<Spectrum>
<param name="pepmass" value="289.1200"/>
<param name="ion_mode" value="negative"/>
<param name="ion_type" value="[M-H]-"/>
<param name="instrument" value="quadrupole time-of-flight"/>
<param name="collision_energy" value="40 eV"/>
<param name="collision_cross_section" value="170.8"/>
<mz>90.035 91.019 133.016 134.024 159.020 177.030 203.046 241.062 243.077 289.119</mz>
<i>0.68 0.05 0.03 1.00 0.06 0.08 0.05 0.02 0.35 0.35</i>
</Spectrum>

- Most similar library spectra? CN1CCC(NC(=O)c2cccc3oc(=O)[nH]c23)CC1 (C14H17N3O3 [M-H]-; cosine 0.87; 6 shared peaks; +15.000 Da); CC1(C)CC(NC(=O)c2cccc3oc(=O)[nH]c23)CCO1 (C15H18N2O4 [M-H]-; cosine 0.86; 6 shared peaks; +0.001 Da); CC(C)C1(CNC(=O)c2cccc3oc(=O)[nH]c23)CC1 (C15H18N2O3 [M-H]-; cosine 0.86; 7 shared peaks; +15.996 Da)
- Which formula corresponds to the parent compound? C15H18N2O4
- Translate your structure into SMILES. CCOC1CCCC1NC(=O)c1cccc2oc(=O)[nH]c12
